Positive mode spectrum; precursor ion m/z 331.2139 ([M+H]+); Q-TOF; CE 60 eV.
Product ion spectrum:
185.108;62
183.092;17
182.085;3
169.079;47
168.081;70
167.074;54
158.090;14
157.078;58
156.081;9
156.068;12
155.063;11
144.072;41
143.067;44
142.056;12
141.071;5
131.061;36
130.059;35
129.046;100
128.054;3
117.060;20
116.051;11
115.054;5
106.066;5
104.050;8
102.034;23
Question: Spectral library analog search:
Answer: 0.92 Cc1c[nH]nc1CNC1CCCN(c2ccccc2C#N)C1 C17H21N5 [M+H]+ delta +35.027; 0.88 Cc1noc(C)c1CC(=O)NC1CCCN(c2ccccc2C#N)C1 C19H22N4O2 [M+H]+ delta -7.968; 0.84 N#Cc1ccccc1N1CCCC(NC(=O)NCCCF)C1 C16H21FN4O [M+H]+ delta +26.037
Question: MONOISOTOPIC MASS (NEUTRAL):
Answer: 330.2056
Question: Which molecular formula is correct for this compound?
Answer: C18H26N4O2
Question: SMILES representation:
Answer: CC(C)C(CO)NC(=O)NC1CCCN(c2ccccc2C#N)C1
Question: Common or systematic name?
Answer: 1-[1-(2-cyanophenyl)piperidin-3-yl]-3-[(2S)-1-hydroxy-3-methylbutan-2-yl]urea
